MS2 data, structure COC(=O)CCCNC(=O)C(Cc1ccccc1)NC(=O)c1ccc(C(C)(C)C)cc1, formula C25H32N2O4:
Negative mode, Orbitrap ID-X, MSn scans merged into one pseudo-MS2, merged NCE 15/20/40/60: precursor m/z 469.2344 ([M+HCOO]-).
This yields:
30-100%: m/z 156.0813 [C11H10N-]	306.1482 [C20H20NO2-]
5-30%: m/z 41.9982 [CNO-]	84.0450 [C4H6NO-]	171.1047 [C12H13N-]	187.0994	214.0863 [C13H12NO2-]	423.2269 [C25H31N2O4-]
